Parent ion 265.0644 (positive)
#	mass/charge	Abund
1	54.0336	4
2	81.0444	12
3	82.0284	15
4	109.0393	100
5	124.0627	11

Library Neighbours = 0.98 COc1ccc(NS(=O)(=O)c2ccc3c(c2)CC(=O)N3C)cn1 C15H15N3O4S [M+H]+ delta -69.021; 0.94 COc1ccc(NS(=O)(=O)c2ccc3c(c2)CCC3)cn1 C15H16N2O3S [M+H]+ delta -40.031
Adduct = [M+H]+
Neutral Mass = 264.0569
Formula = C12H12N2O3S
Smiles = COc1ccc(NS(=O)(=O)c2ccccc2)cn1
Instrument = Orbitrap ID-X
Collision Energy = 60% (normalized)
